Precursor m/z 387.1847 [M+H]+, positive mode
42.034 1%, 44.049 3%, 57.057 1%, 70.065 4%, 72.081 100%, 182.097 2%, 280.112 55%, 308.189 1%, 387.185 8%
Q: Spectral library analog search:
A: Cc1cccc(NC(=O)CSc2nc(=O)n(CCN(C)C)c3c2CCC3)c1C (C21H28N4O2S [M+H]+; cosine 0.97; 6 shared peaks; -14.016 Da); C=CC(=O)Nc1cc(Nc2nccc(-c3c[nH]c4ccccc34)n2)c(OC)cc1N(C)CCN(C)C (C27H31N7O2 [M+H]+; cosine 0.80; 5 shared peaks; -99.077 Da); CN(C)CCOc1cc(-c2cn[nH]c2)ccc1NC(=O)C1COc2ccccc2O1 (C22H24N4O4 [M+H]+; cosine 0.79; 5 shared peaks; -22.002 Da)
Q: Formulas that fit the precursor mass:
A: C20H26N4O2S (-0.6 ppm), C13H29ClFN6O2P (+3.1 ppm), C18H31N2O3PS (-4.9 ppm); 42 CHNOPSFCl formulas within 5 ppm
Q: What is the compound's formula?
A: C20H26N4O2S
Q: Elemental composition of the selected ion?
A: C20H27N4O2S+
Q: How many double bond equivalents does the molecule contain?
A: 10
Q: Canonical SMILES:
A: CN(C)CCn1c2c(c(SCC(=O)NCc3ccccc3)nc1=O)CCC2
Q: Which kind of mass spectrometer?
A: Orbitrap ID-X, MSn scans merged into one pseudo-MS2
Q: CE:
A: merged NCE 15/20/40/60
